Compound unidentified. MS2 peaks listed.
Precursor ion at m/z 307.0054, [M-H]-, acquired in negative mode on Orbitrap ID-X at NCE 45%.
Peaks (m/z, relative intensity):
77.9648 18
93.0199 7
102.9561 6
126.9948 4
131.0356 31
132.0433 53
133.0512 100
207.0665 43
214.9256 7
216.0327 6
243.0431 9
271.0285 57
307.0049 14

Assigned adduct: [M-H]-. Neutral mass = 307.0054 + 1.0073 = 308.0127 Da.
Formula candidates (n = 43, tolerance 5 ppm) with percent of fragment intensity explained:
C11H9N4O3PS -2.0 ppm, 67%
C12H9ClN4O2S -2.6 ppm, 96%
C12H6ClFN4O3 +4.6 ppm, 59%
C12H9ClN4O2S accounts for m/z 271.0285 as C12H7N4O2S-, something the runner-up C11H9N4O3PS cannot do.
C12H9ClN4O2S accounts for the largest share of fragment intensity and is selected (-2.6 ppm, RDBE 10).
Peak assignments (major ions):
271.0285 C12H7N4O2S-, loss of hydrogen chloride (ClH)
133.0512 C6H5N4-, loss of C6H3ClO2S
132.0433 C6H4N4-, loss of C6H4ClO2S
131.0356 C6H3N4-, loss of C6H5ClO2S
77.9648 NO2S-, loss of C12H8ClN3
So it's O=S(=O)(Nc1cccn2ncnc12)c1ccccc1Cl, which fits C12H9ClN4O2S.
